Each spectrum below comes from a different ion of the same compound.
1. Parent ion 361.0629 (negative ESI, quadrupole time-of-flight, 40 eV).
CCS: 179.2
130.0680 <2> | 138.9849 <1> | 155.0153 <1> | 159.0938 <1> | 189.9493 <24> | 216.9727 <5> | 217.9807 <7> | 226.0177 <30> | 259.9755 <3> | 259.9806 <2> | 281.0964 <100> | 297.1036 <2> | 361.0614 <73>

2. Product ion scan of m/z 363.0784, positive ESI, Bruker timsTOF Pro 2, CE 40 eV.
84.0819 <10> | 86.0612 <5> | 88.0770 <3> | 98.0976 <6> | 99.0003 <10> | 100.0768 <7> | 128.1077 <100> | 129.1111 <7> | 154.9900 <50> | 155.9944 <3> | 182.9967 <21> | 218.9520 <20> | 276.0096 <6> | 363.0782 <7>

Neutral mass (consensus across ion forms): 362.0702 from 361.0629 as [M-H]-; 362.0711 from 363.0784 as [M+H]+
What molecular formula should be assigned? C14H19ClN2O5S
Annotate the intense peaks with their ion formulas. from the [M+H]+ precursor, 218.9520 C7H4ClO4S+, 154.9900 C7H4ClO2+, 128.1077 C7H14NO+, 100.0768 C5H10NO+, 84.0819 C5H10N+
Predicted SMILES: CC(CN1CCOCC1)NS(=O)(=O)c1ccc(C(=O)O)c(Cl)c1
